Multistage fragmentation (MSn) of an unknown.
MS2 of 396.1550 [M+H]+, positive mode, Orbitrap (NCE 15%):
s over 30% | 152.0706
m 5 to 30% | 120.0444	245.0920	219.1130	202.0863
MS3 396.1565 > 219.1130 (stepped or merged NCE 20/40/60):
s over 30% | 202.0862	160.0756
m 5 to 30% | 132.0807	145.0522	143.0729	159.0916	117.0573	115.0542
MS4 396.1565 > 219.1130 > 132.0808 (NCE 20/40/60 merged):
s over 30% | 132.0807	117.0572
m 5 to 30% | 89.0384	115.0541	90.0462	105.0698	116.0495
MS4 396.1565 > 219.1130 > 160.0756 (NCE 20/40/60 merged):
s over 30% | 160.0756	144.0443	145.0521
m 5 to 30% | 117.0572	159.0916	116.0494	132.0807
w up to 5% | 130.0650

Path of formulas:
C21H22N3O5+ -(C9H7NO3)-> C12H15N2O2+ -(C3H5NO2)-> C9H10N+
C21H22N3O5+ -(C9H7NO3)-> C12H15N2O2+ -(C2H5NO)-> C10H10NO+
- Elemental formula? C21H21N3O5
- Putative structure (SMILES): COC(=O)c1ccccc1NC(=O)NC(Cc1c[nH]c2ccccc12)C(=O)OC
